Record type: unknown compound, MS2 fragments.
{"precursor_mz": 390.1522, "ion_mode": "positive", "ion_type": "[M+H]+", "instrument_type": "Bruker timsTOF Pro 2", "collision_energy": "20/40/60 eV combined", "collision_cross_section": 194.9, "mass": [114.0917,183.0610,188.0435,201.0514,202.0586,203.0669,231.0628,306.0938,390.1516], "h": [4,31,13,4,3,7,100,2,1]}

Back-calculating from [M+H]+, 390.1522 - 1.0073 yields a neutral mass of 389.1449 Da.
Mass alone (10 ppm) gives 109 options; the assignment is C21H21F2NO4, error +2.7 ppm, RDBE 11.
Proposed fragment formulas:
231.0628 C14H9F2O+, loss of C7H13NO3
203.0669 C13H9F2+, loss of C8H13NO4
201.0514 C13H7F2+, loss of C8H15NO4
188.0435 C12H6F2+, loss of C9H16NO4
183.0610 C13H8F+, loss of C8H14FNO4
These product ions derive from Cc1cc(F)ccc1-c1ccc(C(=O)N(CC(=O)O)C2CCOCC2)cc1F, molecular formula C21H21F2NO4.
